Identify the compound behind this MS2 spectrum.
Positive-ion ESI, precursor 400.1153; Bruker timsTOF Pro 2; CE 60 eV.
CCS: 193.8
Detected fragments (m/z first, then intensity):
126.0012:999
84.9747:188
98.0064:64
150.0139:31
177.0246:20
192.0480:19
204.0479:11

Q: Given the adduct [M+H]+, what is the neutral mass? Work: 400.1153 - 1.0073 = 399.1080 Da.
Formula: C20H21N3O2S2, +1.3 ppm, RDBE 12 (one of 169 candidates at 10 ppm).
Here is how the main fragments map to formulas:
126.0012 C5H4NOS+, loss of C15H18N2OS
98.0064 C4H4NS+, loss of C16H18N2O2S
Hit: 4-[4-(2-methoxyphenyl)-1,3-thiazol-2-yl]-1-(3-methyl-1,2-thiazole-4-carbonyl)piperidine, C20H21N3O2S2, COc1ccccc1-c1csc(C2CCN(C(=O)c3csnc3C)CC2)n1
